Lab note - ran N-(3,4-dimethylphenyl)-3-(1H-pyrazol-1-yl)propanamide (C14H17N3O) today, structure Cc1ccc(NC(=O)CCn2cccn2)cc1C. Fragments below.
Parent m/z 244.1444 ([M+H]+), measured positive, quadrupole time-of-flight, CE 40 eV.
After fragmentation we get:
mass       Intensity
79.054     0.05
91.055     0.04
105.070    0.23
106.066    0.04
107.073    0.46
120.081    0.17
122.097    1.00
123.056    0.05
123.081    0.05
131.086    0.06
133.088    0.07
134.097    0.55
148.113    0.08
158.097    0.31
160.076    0.09
176.108    0.43
